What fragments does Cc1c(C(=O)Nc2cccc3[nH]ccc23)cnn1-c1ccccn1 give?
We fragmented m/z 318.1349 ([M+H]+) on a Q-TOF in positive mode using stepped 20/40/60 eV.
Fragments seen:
w, <5%	117.057 [C8H7N+]
m, 5-30%	145.040, 131.061 [C8H7N2+]
s, >30%	186.067 [C10H8N3O+], 78.034 [C5H4N+], 318.136 [C18H16N5O+], 160.087 [C9H10N3+]
CCS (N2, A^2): 178.3
